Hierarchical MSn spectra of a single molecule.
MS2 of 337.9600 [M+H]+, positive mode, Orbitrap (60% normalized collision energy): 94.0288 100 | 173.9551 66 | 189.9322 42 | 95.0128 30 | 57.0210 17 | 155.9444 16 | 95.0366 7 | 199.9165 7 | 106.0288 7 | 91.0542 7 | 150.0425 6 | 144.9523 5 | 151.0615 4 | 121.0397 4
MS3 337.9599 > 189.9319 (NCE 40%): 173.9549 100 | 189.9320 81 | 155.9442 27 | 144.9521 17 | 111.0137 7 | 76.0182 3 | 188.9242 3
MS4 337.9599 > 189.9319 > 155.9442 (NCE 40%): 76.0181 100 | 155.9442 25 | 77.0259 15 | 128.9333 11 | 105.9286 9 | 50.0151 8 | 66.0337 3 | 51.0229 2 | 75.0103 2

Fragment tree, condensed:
C12H9BrN3O2S+ -(C7H4N2O2)-> C5H5BrNS+ -(H2S)-> C5H3BrN+
formula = C12H8BrN3O2S
smiles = n1c(CSc2ccc(Br)cn2)noc1-c1ccco1
name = 5-bromo-2-({[5-(furan-2-yl)-1,2,4-oxadiazol-3-yl]methyl}sulfanyl)pyridine
